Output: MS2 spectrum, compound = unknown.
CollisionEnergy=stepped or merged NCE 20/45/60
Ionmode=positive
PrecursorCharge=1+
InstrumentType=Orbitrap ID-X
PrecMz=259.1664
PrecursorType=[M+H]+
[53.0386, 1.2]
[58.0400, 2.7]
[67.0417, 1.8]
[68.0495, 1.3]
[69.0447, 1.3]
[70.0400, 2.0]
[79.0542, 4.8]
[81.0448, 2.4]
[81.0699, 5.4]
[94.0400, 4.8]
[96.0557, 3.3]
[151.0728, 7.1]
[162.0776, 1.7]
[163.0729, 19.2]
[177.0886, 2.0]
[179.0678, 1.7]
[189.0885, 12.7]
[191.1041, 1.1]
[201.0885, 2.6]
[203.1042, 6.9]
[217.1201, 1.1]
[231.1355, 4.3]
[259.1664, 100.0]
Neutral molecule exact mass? 258.1593
PRECURSOR_FORMULA: C13H19N6+
Can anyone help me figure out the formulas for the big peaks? 203.1042 C9H11N6+, 189.0885 C8H9N6+, 163.0729 C6H7N6+, 81.0699 C6H9+, 79.0542 C6H7+
What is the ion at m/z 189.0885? C8H9N6+
The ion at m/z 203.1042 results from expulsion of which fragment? C4H8
Empirical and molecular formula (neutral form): C13H18N6
What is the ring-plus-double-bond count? 8
What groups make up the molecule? aniline nitrogen, pyrrolidine, pyrazole
Q: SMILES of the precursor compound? CCn1c(-c2ccn[nH]2)nnc1N1CC2CCC2C1
